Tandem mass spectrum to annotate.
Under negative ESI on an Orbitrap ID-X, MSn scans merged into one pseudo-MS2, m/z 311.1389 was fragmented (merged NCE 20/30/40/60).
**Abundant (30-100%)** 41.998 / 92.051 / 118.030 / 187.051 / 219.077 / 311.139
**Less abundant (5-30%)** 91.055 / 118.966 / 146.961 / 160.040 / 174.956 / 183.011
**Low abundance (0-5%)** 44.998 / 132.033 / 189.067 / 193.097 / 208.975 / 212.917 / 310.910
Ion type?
[M-H]-
exact_mass_neutral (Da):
312.1474
Which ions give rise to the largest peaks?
219.077 C11H11N2O3-; 187.051 C10H7N2O2-; 160.040 C9H6NO2-; 132.033 C7H4N2O-; 118.030 C7H4NO-; 92.051 C6H6N-; 91.055 C7H7-; 41.998 CNO-
Losses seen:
C7H8 (toluene) to 219.077
Which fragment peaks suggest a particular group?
41.998 = cyanate
Write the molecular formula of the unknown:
C18H20N2O3
Enter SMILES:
COCCNC(=O)c1cccc(NC(=O)Cc2ccccc2)c1
